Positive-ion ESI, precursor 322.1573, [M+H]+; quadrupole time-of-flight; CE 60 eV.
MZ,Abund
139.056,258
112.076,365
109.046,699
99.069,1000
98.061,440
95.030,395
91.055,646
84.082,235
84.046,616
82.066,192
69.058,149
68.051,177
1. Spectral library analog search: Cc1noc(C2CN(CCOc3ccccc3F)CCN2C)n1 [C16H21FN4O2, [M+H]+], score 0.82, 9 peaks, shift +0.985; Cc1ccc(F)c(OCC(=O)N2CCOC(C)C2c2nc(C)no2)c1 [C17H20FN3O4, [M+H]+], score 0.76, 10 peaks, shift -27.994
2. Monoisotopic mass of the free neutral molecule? 321.1489
3. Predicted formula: C16H20FN3O3
4. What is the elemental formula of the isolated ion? C16H21FN3O3+
5. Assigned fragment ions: 109.046 C7H6F+, 99.069 C5H9NO+, 84.046 C4H6NO+
6. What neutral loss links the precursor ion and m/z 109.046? C9H15N3O3
7. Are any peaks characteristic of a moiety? 109.046 = fluorobenzyl
8. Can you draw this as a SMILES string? Cc1noc(C2C(C)OCCN2CCOc2ccccc2F)n1
